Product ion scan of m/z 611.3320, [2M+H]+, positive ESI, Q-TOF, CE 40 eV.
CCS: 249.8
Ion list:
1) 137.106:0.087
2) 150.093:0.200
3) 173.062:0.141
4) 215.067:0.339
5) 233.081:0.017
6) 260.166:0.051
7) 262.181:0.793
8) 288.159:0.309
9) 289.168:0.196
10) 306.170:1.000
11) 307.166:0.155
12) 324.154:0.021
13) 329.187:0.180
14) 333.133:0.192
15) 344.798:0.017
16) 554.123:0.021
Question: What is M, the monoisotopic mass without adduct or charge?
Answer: 305.1627
Question: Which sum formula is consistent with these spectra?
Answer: C17H23NO4
Question: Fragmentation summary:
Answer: 306.170 C17H24NO4+, 288.159 C17H22NO3+, 262.181 C16H24NO2+, 260.166 C16H22NO2+, 150.093 C9H12NO+
Question: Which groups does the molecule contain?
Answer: carboxylic acid; lactam; methoxy; benzene ring
Question: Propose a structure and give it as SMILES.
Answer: CCCCN1C(=O)CCC(C(=O)O)C1c1ccc(OC)cc1
Question: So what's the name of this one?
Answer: 1-butyl-2-(4-methoxyphenyl)-6-oxopiperidine-3-carboxylic acid
